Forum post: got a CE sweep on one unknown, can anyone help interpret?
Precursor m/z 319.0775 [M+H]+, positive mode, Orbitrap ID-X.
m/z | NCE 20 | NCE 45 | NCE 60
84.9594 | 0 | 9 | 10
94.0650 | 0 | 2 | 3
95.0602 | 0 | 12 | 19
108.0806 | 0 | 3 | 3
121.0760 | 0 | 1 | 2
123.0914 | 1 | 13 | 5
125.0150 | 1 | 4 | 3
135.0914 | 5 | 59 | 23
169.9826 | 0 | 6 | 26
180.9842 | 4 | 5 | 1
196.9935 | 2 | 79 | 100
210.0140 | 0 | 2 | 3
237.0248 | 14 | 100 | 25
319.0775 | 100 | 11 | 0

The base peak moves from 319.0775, C15H16ClN4S+, at the lowest energy to 196.9935, C8H6ClN2S+, at the highest.
formula: C15H15ClN4S
smiles: Cc1cnn(CC2CN(c3nc4c(Cl)cccc4s3)C2)c1
